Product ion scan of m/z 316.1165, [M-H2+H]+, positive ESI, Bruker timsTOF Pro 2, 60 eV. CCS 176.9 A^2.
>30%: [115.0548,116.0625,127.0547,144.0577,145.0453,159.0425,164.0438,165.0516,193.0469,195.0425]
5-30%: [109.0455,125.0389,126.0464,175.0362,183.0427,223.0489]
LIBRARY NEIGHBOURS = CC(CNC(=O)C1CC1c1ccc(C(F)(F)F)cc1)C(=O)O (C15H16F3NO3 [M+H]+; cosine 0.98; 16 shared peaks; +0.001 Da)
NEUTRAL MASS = 317.1239
FORMULA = C15H18F3NO3
FRAGMENTS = 195.0425 C11H6F3+; 183.0427 C10H6F3+; 165.0516 C10H7F2+; 159.0425 C8H6F3+; 145.0453 C10H6F+; 127.0547 C10H7+; 126.0464 C10H6+; 116.0625 C9H8+
SMILES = CC(CC(=O)N(C)CCC(=O)O)c1cccc(C(F)(F)F)c1
